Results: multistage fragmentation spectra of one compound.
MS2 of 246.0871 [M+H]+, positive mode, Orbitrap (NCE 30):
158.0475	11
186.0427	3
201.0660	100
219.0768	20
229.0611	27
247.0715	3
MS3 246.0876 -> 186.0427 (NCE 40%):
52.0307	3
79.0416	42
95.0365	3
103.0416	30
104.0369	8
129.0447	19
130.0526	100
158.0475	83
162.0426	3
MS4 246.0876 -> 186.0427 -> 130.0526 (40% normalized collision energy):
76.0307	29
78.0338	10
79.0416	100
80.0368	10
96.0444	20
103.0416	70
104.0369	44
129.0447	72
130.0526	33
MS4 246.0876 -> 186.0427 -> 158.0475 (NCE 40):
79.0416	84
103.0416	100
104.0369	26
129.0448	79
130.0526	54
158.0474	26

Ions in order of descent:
C12H12N3O3+ -(C2H6NO)-> C10H6N2O2+ -(C2O2)-> C8H6N2+
C12H12N3O3+ -(C2H6NO)-> C10H6N2O2+ -(CO)-> C9H6N2O+
FORMULA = C12H11N3O3
SMILES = COc1cc(C(N)=O)nc(-c2ccccn2)c1O
NAME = Dipyrimicin B
